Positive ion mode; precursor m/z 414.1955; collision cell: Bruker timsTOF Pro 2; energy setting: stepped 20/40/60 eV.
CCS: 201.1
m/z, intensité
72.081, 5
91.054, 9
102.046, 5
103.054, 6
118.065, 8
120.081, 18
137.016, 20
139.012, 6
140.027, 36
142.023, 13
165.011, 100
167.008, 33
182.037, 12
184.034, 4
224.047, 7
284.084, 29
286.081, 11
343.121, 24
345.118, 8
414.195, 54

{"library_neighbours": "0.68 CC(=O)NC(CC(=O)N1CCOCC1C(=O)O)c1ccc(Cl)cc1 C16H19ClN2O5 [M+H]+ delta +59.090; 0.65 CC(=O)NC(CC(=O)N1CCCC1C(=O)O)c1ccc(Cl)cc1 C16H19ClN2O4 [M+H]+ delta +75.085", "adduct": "[M+H]+", "neutral_mass": "413.1870", "candidate_formulas": "C12H27N7O9 (+2.9 ppm), C23H28ClN3O2 (+2.9 ppm), C24H29FNO2P (-9.1 ppm), C17H30ClF6NO (-9.2 ppm); 97 CHNOPSFCl formulas within 10 ppm", "formula": "C23H28ClN3O2", "smiles": "CC(=O)NC(CC(=O)NCC(c1ccccc1)N1CCCC1)c1ccc(Cl)cc1", "name": "3-(4-chlorophenyl)-3-acetamido-N-[2-phenyl-2-(pyrrolidin-1-yl)ethyl]propanamide"}
